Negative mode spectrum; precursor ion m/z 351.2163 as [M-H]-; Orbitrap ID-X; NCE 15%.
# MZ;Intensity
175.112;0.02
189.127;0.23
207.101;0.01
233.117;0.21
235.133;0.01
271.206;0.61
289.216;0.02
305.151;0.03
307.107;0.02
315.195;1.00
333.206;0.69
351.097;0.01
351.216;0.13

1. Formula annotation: C20H32O5
2. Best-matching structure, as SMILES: C1(C=CC(O)CCCCC)C(O)CC(=O)C1CC=CCCCC(=O)O
3. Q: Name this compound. Prostaglandin E2
4. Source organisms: Larix sibirica, Populus candicans, Populus balsamifera, Populus alba and 6 more
